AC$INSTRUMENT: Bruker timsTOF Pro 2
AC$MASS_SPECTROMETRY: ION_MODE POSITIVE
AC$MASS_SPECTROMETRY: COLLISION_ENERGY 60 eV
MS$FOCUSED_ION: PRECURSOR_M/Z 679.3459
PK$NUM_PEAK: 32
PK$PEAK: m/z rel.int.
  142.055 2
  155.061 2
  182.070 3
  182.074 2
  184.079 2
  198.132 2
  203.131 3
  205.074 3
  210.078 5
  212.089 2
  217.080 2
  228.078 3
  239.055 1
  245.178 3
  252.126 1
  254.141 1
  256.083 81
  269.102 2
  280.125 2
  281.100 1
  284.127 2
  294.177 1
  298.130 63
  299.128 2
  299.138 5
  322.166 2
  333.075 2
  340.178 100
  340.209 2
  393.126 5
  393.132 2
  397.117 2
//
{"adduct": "[2M+H]+", "neutral_mass": "339.1695", "precursor_ion": "C36H43N10O4+", "formula": "C18H21N5O2", "rdbe": "11", "groups": "carboxylic acid, pyridine, pyrazole", "smiles": "CCCn1nccc1C=Cc1cc(C(=O)O)c2cnn(C(C)C)c2n1"}
